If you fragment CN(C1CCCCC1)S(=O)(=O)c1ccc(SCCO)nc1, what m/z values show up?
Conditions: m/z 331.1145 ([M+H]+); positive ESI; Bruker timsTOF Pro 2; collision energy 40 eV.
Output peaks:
112.1123 (30)
137.0297 (49)
138.0373 (35)
154.0324 (23)
201.9999 (11)
205.0107 (15)
231.0261 (100)
233.0223 (10)
CCS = 180.5
